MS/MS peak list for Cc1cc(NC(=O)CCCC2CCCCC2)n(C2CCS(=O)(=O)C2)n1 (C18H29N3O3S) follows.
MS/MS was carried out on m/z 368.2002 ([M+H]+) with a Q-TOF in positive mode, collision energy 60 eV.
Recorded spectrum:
        Peak m/z    intensity [%]            label
         67.0545              9.7            C5H7+
         77.0391             12.9            C6H5+
         79.0545             13.4            C6H7+
         81.0450              8.2          C4H5N2+
         81.0704              7.3            C6H9+
         91.0553             10.2            C7H7+
         93.0708             19.6            C7H9+
         97.0642              2.8           C6H9O+
         98.0721            100.0          C4H8N3+
        107.0863              8.8           C8H11+
        110.0718              2.4          C5H8N3+
        119.0171             34.1         C4H7O2S+
        124.0880              6.9         C6H10N3+
        135.1179              4.9          C10H15+
        136.0878              4.3         C7H10N3+
        216.0809              4.7
